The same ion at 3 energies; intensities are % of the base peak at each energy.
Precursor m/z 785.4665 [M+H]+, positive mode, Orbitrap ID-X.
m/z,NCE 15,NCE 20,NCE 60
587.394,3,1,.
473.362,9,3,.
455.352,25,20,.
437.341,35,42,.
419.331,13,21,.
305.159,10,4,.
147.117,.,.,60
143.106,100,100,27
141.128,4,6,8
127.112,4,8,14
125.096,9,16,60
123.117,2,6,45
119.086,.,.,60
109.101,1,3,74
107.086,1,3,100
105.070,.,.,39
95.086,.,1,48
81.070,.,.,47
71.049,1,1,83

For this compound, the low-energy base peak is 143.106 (C8H15O2+) and the high-energy base peak is 107.086 (C8H11+).
Fragments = 455.352 C30H47O3+, 437.341 C30H45O2+, 419.331 C30H43O+, 147.117 C11H15+, 143.106 C8H15O2+, 127.112 C8H15O+, 125.096 C8H13O+, 123.117 C9H15+
Formula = C41H68O14
Smiles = CC(C)(OC1OC(CO)C(O)C(O)C1O)C1CCC(C)(C2C(O)CC3(C)C4CC(O)C5C(C)(C)C(OC6OCC(O)C(O)C6O)CCC56CC46CCC23C)O1
Name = Isoastragaloside IV
